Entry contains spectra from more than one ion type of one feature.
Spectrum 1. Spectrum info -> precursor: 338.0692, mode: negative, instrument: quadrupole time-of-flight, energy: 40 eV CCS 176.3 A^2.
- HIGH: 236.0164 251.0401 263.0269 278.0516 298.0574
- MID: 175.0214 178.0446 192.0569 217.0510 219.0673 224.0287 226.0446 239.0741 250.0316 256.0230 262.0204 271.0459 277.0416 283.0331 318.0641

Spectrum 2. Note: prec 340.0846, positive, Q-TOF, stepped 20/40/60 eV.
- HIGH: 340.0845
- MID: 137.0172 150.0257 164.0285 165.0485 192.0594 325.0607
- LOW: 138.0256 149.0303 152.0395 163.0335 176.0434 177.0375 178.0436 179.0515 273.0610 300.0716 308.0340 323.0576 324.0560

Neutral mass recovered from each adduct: 339.0765 from 338.0692 as [M-H]-, 339.0773 from 340.0846 as [M+H]+.
FORMULA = C14H12F3N5S
FRAGMENTS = from the [M-H]- precursor, 318.0641 C14H10F2N5S-, 298.0574 C14H9FN5S-, 283.0331 C13H6FN5S-, 278.0516 C14H8N5S-, 251.0401 C13H7N4S-
SMILES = CCc1cc2c(NCc3ncc(C(F)(F)F)cn3)ncnc2s1
